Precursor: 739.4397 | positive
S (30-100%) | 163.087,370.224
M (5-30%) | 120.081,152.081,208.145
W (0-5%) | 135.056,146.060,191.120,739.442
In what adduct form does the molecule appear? [2M+H]+
Molecular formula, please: C20H27N5O2
Best-matching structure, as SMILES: CC(NC(=O)c1cc(C2CC2)nn1C(C)(C)C)c1ccc(NC(N)=O)cc1
Instrument: Bruker timsTOF Pro 2
Which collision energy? 20/40/60 eV combined
Collision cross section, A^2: 285.9
